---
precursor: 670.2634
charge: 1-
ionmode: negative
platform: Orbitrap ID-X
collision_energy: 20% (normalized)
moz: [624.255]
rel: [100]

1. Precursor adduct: [M+HCOO]-
2. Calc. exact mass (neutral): 625.2649
3. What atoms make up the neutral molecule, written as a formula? C33H35N7O6
4. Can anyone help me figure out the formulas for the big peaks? 624.255 C33H34N7O6-
5. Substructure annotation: amide; methoxy; aniline nitrogen; benzene ring; pyrimidine
6. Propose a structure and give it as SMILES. C=CC(=O)Nc1cc(Nc2ncc(C(=O)Nc3cc(NC(=O)c4cc(OC)c(OC)c(OC)c4)ccc3C)c(NC)n2)ccc1C
7. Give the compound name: CHMFL-BMX-078
